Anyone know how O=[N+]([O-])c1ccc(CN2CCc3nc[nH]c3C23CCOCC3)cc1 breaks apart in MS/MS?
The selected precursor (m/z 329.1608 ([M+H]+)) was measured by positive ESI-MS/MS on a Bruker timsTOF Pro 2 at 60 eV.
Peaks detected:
78.0469; 999 C6H6+ / 119.0617; 902 C7H7N2+
133.0765; 790 C8H9N2+ / 145.0764; 523 C9H9N2+
131.0608; 380 C8H7N2+ / 135.0896; 349
90.0464; 306 C7H6+ / 134.0838; 274 C8H10N2+
147.0916; 264 C9H11N2+ / 118.0527; 209 C7H6N2+
106.0418; 201 C5H4N3+ / 118.0654; 178 C8H8N+
224.1301; 171 / 89.0390; 170 C7H5+
106.0656; 162 C7H8N+ / 121.0766; 150 C7H9N2+
CCS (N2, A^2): 182.2
